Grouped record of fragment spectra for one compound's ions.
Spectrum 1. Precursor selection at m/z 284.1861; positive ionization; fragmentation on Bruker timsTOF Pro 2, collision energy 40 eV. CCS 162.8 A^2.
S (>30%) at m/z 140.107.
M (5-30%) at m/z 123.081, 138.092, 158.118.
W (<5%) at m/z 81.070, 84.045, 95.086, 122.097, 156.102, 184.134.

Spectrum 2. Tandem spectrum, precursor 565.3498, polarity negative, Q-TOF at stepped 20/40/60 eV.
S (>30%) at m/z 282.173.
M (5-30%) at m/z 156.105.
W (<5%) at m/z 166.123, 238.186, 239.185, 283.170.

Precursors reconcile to 283.1788 from 284.1861 as [M+H]+; 283.1785 from 565.3498 as [2M-H]-.
- Which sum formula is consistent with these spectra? C15H25NO4
- What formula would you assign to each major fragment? from the [2M-H]- precursor, 282.173 C15H24NO4-, 238.186 C14H24NO2-, 156.105 C8H14NO2-
- Suggested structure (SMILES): CC(OCC1CC1)C(=O)N1CCCCC1CCC(=O)O
